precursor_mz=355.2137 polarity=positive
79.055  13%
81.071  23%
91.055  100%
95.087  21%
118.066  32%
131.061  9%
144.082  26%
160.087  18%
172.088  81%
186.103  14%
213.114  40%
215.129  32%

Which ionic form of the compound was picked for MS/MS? [M+H]+. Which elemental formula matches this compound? C20H26N4O2. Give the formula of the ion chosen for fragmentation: C20H27N4O2+. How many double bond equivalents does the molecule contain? 10. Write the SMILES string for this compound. CC1CCC(CCC(=O)N2CCn3c(Cc4ccccc4)nnc3C2)O1. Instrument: Bruker timsTOF Pro 2. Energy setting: 60 eV. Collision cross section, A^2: 183.6.
